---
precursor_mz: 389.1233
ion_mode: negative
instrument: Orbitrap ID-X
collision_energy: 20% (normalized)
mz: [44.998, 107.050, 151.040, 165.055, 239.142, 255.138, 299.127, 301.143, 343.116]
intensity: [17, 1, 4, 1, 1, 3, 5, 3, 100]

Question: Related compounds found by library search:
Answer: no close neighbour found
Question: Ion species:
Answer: [M+HCOO]-
Question: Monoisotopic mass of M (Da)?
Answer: 344.1260
Question: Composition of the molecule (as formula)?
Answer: C19H20O6
Question: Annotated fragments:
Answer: 343.116 C19H19O6-; 299.127 C18H19O4-; 44.998 CHO2-
Question: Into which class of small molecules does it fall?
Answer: Lactones / Gamma butyrolactones
Question: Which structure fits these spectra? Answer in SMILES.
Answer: O=C1OC(c2ccoc2)CC12C(C)CC1(O)OC(=O)C3=C1C2CCC3
